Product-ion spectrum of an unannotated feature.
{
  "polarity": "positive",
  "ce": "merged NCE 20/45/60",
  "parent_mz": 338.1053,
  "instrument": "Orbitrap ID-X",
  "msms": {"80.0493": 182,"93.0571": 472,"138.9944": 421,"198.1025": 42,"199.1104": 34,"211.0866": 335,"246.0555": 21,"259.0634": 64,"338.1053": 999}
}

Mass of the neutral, [M+H]+ basis: 338.1053 - 1.0073 = 337.0980 Da
With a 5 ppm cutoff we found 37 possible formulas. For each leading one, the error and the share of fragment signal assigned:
C18H16N3O2P 0.0 ppm, 100%
C19H16ClN3O -0.5 ppm, 100%
C11H18Cl2FN7 -1.3 ppm, 100%
The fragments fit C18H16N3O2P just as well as C19H16ClN3O, but the true formula is C19H16ClN3O (-0.5 ppm, RDBE 13).
Proposed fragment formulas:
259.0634 C14H12ClN2O+, loss of C5H5N
211.0866 C13H11N2O+, loss of C6H6ClN
138.9944 C7H4ClO+, loss of C12H13N3
93.0571 C6H7N+, loss of C13H10ClN2O
80.0493 C5H6N+, loss of C14H11ClN2O
These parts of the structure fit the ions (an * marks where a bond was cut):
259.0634 *CNc1cccc(NC(=O)c2ccccc2Cl)c1
211.0866 *Nc1cccc(NC(=O)c2ccccc2*)c1
138.9944 *C(=O)c1ccccc1Cl
93.0571 *Cc1ccncc1
Matched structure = 2-chloro-N-{3-[(4-pyridinylmethyl)amino]phenyl}benzamide, C19H16ClN3O, O=C(Nc1cccc(NCc2ccncc2)c1)c1ccccc1Cl
